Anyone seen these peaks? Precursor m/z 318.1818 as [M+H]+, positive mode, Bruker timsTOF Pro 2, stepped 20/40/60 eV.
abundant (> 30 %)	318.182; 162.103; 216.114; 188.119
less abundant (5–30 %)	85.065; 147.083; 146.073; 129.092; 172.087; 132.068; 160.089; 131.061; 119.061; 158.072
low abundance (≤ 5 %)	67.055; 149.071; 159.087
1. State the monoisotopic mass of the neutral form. 317.1739
2. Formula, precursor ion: C17H24N3O3+
3. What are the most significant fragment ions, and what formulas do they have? 216.114 C12H14N3O+, 188.119 C11H14N3+, 162.103 C9H12N3+
4. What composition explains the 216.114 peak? C12H14N3O+
5. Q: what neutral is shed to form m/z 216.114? C5H10O2
6. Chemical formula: C17H23N3O3
7. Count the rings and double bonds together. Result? 8
8. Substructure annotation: amide, benzene ring, imidazole
9. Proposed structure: CC(OCC1CCCO1)C(=O)N(C)c1nc2ccccc2n1C
